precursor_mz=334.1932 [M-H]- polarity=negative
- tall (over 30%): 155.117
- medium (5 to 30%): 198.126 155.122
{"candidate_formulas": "C18H26FN3O2 (-1.3 ppm), C13H29N5O3S (+4.1 ppm), C16H25F4N3 (+6.0 ppm), C16H31FNO3P (-6.2 ppm), C14H30N3O4P (+9.2 ppm); 19 CHNOPSFCl formulas within 10 ppm", "formula": "C18H26FN3O2", "rdbe": "7", "groups": "amide, urea, benzene ring, aryl fluoride", "smiles": "CC(Cc1ccccc1F)NC(=O)NCCNC(=O)C1CCCC1", "instrument": "Bruker timsTOF Pro 2", "collision_energy": "20 eV", "ccs": "182.8"}
